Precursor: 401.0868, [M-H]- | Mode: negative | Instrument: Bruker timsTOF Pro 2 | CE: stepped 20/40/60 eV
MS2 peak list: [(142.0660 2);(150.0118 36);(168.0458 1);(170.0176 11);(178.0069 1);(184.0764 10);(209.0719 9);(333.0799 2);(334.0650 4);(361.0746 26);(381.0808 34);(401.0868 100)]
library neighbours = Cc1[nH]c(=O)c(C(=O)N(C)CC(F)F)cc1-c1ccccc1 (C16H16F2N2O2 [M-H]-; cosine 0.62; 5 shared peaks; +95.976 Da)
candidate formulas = C24H16ClFN2O (+1.4 ppm), C21H17ClF2N2O2 (-1.5 ppm), C16H17ClF6N2O (+1.8 ppm), C19H25Cl2O3P (+5.6 ppm), C22H10N8O (-9.2 ppm); 218 CHNOPSFCl formulas within 10 ppm
formula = C21H17ClF2N2O2
fragments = 381.0808 C21H15ClFN2O2-; 361.0746 C21H14ClN2O2-; 184.0764 C12H10NO-; 170.0176 C8H6ClFN-; 150.0118 C8H5ClN-
groups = amide, benzene ring, pyridine, aryl chloride
smiles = Cc1[nH]c(=O)c(C(=O)NCC(F)(F)c2ccc(Cl)cc2)cc1-c1ccccc1
